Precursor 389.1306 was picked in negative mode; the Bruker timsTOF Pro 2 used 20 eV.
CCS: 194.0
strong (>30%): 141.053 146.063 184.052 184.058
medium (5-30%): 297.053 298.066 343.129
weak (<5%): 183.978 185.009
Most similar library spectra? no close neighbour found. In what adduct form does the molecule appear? [M+HCOO]-. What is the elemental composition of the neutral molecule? C19H18F2N2O2. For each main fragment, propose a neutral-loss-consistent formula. 343.129 C19H17F2N2O2-, 184.058 C9H8F2NO-, 141.053 C8H7F2-. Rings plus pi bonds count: 11. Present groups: amide, benzene ring. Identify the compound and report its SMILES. Cc1cccc2oc(CCNC(=O)Cc3cccc(C(F)F)c3)nc12.
